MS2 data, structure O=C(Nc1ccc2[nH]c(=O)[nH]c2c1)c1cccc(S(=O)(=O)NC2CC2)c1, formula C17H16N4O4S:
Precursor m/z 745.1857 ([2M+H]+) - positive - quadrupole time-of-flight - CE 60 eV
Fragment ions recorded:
| m/z | rel. int. |
|---|---|
| 181.0754 | 6 |
| 206.0751 | 8 |
| 226.0619 | 100 |
| 234.0661 | 22 |
| 252.0778 | 89 |
| 253.0856 | 10 |
